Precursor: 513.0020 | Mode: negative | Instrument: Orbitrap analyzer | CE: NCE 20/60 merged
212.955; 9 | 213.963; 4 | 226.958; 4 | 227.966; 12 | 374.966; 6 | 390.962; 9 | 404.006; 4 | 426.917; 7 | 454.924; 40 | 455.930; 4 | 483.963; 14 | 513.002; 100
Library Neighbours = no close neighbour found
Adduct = [M-H]-
Neutral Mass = 514.0109
Formula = C18H18N4O6S4
Precursor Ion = C18H17N4O6S4-
Fragments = 483.963 C16H12N4O6S4-; 454.924 C14H7N4O6S4-; 213.963 C7H4NO3S2-
Class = Benzothiazoles
Smiles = CCn1c(=NN=c2sc3cc(S(=O)(=O)O)ccc3n2CC)sc2cc(S(=O)(=O)O)ccc21
Name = ABTS
